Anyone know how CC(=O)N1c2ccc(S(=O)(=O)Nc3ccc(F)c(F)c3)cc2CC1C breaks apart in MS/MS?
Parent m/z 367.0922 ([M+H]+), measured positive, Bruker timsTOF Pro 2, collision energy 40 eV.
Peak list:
91.0541 (2, C7H7+), 117.0574 (6, C8H7N+), 118.0655 (100, C8H8N+), 129.0384 (3), 132.0813 (23, C9H10N+), 133.0888 (72, C9H11N+), 148.0763 (18), 160.0765 (4), 174.0914 (7, C11H12NO+), 175.0997 (81, C11H13NO+), 196.0419 (3, C9H10NO2S+), 325.0826 (3, C15H15F2N2O2S+)
